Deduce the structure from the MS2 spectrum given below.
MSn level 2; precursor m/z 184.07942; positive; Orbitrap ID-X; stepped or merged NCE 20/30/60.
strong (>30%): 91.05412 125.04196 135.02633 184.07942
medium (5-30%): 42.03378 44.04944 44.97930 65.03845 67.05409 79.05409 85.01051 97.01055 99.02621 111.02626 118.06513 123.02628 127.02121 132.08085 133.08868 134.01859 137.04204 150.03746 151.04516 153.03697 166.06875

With [M+H]+ as the ion type, we get M = 184.07942 - 1.0073 = 183.0721.
With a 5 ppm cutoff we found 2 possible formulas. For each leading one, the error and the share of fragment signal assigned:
C9H13NOS +2.0 ppm, 100%
C6H14FNO2S -4.3 ppm, 7%
Alternative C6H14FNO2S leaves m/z 135.02633 unexplained; C9H13NOS annotates it as C8H7S+.
The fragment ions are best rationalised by C9H13NOS (delta +2.0 ppm, RDBE 4).
My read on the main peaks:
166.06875 C9H12NS+, loss of water (H2O)
153.03697 C8H9OS+, loss of methylamine (CH5N)
137.04204 C8H9S+, loss of CH5NO
135.02633 C8H7S+, loss of CH7NO
127.02121 C6H7OS+, loss of C3H7N
125.04196 C7H9S+, loss of C2H5NO
123.02628 C7H7S+, loss of C2H7NO
111.02626 C6H7S+, loss of C3H7NO
97.01055 C5H5S+, loss of C4H9NO
Observed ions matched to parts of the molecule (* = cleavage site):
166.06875 *CCc1ccsc1C(*)CNC
153.03697 *CC1OCCc2ccsc21
127.02121 *OCCc1ccsc1*
111.02626 *CCc1ccsc1*
Name: Ulotaront; Formula: C9H13NOS; SMILES: CNCC1OCCc2ccsc21
